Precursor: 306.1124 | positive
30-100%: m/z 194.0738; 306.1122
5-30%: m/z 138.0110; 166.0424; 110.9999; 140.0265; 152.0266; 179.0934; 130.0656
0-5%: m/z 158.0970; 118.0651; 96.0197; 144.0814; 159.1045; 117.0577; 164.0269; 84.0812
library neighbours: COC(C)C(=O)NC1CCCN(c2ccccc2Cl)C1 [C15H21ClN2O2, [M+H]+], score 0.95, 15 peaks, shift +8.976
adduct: [M+H]+
formula: C14H16ClN5O
precursor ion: C14H17ClN5O+
smiles: O=C(NC1CCCN(c2ccccc2Cl)C1)c1c[nH]nn1
instrument: Bruker timsTOF Pro 2
collision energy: 20/40/60 eV combined
ccs: 167.8
